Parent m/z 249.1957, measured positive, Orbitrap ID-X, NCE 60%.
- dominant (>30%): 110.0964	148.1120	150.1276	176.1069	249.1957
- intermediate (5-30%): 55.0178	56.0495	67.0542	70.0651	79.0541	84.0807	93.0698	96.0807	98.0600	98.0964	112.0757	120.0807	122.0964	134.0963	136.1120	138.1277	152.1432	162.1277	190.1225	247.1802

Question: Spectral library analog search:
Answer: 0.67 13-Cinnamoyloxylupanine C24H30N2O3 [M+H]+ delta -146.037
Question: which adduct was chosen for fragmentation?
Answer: [M+H]+
Question: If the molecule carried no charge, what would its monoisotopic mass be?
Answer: 248.1889
Question: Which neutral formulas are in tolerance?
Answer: C15H24N2O (-1.8 ppm), C8H21FN8 (+4.4 ppm)
Question: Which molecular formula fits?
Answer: C15H24N2O
Question: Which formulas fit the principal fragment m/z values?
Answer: 176.1069 C11H14NO+; 150.1276 C10H16N+; 148.1120 C10H14N+; 112.0757 C6H10NO+; 110.0964 C7H12N+; 98.0600 C5H8NO+; 96.0807 C6H10N+; 84.0807 C5H10N+
Question: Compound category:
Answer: Matrine alkaloids
Question: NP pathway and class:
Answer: Alkaloids > Lysine alkaloids > Quinolizidine alkaloids
Question: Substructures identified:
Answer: lactam; tertiary amine; piperidine
Question: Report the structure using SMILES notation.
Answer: O=C1CCCC2C3CCCN4CCCC(CN12)C34
Question: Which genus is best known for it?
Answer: Sophora
